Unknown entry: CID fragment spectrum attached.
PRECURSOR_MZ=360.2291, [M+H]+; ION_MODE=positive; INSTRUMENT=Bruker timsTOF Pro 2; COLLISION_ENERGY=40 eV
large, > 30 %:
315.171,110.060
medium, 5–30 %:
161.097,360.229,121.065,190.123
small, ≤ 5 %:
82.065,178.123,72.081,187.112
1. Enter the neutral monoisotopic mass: 359.2209
2. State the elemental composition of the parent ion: C20H30N3O3+
3. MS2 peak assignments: 315.171 C18H23N2O3+; 161.097 C11H13O+; 110.060 C6H8NO+
4. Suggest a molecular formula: C20H29N3O3
5. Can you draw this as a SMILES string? COc1ccccc1C1CCCN1C(=O)C1CC(=O)N(CCN(C)C)C1
